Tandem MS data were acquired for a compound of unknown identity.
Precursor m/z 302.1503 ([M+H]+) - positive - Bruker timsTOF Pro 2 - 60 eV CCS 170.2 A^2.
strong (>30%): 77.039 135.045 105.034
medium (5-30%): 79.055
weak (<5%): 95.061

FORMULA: C16H19N3O3
GROUPS: secondary amine; benzene ring; pyrazole
SMILES: Cn1nccc1C1OCCC1NCc1cccc2c1OCO2
